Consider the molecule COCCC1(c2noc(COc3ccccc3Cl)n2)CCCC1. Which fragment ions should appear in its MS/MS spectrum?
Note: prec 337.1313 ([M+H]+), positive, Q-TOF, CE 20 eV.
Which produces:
337.1321	39	C17H22ClN2O3+
305.1059	89	C16H18ClN2O2+
178.1107	100	C10H14N2O+
152.1052	16
149.1078	30	C9H13N2+
137.1079	60	C8H13N2+
135.0922	30	C8H11N2+
95.0862	19	C7H11+
Ion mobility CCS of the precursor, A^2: 174.9
